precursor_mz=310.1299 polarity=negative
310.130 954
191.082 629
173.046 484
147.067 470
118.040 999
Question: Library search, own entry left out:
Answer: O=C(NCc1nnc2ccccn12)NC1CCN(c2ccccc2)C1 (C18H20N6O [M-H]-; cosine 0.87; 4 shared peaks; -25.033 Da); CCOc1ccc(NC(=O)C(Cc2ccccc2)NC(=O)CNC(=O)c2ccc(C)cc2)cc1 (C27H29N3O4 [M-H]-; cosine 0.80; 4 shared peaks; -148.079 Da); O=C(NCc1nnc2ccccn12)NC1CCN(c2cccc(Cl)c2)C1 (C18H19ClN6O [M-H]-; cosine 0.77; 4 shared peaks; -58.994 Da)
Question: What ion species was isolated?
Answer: [M-H]-
Question: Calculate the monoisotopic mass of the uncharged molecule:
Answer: 311.1382
Question: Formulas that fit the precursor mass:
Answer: C16H25NOS2 (-1.9 ppm), C8H18F5N5O2 (-2.9 ppm), C16H17N5O2 (-3.4 ppm); 14 CHNOPSFCl formulas within 5 ppm
Question: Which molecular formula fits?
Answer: C16H17N5O2
Question: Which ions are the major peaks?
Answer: 191.082 C10H11N2O2-, 173.046 C8H5N4O-, 118.040 C6H4N3-
Question: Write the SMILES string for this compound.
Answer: c1cc(CNC(=O)NCc2nnc3ccccn23)ccc1OC
Question: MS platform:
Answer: Orbitrap ID-X
Question: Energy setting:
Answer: 20% (normalized)
